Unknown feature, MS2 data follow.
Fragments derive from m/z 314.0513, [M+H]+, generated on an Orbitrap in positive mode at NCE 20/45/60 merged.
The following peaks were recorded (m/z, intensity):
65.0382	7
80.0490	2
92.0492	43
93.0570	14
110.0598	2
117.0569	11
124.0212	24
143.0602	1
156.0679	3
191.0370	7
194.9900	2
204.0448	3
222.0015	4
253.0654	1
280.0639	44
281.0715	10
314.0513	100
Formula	C16H12ClN3S
Smiles	Clc1ccc(-c2ccc(SCc3cccnc3)nn2)cc1
